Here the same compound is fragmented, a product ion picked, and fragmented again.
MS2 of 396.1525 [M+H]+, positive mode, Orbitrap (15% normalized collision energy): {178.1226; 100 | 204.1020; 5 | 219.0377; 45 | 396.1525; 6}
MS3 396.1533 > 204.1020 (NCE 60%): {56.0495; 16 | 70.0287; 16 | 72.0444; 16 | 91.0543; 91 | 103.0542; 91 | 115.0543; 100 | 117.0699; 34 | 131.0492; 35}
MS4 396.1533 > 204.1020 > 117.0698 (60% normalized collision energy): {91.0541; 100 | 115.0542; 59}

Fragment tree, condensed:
C19H21F3N3O3+ -(C7H7F3N2O)-> C12H14NO2+ -(C3H5NO2)-> C9H9+
1. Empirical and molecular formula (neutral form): C19H20F3N3O3
2. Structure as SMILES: O=C(Nc1cccn(CC(F)(F)F)c1=O)N1CCOC(Cc2ccccc2)C1
